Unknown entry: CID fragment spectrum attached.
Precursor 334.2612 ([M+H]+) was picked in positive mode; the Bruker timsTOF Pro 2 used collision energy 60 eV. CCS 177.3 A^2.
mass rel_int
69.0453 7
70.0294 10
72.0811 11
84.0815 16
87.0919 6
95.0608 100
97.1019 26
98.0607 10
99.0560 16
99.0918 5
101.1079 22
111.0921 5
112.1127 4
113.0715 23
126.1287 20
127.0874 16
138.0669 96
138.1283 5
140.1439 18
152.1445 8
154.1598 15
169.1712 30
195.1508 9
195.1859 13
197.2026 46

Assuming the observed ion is [M+H]+, M is 334.2612 - 1.0073 = 333.2539 Da.
7 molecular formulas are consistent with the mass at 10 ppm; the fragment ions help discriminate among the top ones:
C15H32FN5O2 -0.2 ppm, 62%
C16H36N3O2P -1.8 ppm, 62%
C18H31N5O +3.2 ppm, 100%
We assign C18H31N5O, which fits the MS/MS peaks best (+3.2 ppm; RDBE = 6).
Fragment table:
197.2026 C12H25N2+, loss of C6H7N3O
169.1712 C10H21N2+, loss of C8H11N3O
140.1439 C9H18N+, loss of C9H14N4O
138.0669 C6H8N3O+, loss of C12H24N2
126.1287 C8H16N+, loss of C10H16N4O
113.0715 C5H9N2O+, loss of C13H23N3
101.1079 C5H13N2+, loss of C13H19N3O
97.1019 C7H13+, loss of C11H19N5O
95.0608 C5H7N2+, loss of C13H25N3O
Here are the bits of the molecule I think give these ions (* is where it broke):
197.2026 *N1CCCN(CC2CCCCC2)CC1
138.0669 *C(=O)NCCn1cccn1
101.1079 *N1CCCN(*)CC1
97.1019 *CC1CCCCC1
The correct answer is 4-(cyclohexylmethyl)-N-[2-(1H-pyrazol-1-yl)ethyl]-1,4-diazepane-1-carboxamide, C18H31N5O, SMILES O=C(NCCn1cccn1)N1CCCN(CC2CCCCC2)CC1.
